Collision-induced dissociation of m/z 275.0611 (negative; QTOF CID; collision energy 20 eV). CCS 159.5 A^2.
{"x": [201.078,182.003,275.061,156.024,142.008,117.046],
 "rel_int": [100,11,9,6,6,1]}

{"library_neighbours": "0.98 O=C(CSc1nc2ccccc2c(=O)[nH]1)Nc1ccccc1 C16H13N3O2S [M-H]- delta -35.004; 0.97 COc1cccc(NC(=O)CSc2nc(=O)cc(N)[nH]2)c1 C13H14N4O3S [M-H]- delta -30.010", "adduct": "[M-H]-", "candidate_formulas": "C12H12N4O2S (+1.0 ppm), C7H7F3N8O (-4.0 ppm), C10H19Cl2FO3 (-4.2 ppm), C10H11F3N4S (+9.9 ppm); 45 CHNOPSFCl formulas within 10 ppm", "formula": "C12H12N4O2S", "name": "2-[(5-hydroxy-6-methyl-1,2,4-triazin-3-yl)sulfanyl]-N-phenylacetamide", "smiles": "Cc1n[nH]c(SCC(=O)Nc2ccccc2)nc1=O"}
